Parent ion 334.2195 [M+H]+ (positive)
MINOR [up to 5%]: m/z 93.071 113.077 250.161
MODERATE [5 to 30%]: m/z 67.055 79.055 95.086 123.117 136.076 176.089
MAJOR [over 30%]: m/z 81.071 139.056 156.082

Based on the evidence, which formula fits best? C17H29F2NO3. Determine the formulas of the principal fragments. 176.089 C8H12F2NO+, 156.082 C8H11FNO+, 139.056 C8H8FO+, 136.076 C8H10NO+, 123.117 C9H15+, 95.086 C7H11+, 81.071 C6H9+, 67.055 C5H7+. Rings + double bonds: 3. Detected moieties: amide, alcohol. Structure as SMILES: O=C(NC(CCO)C1CCCCC1)C(F)(F)C1(O)CCCCC1. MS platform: Bruker timsTOF Pro 2. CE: 40 eV. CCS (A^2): 178.1.
